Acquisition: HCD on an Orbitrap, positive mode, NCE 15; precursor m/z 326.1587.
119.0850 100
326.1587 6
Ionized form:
[M+H]+
Assigned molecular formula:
C15H18F3N5
Elucidated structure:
Cc1cccc(C)c1Cn1nnc(C2(C(F)(F)F)CCCN2)n1
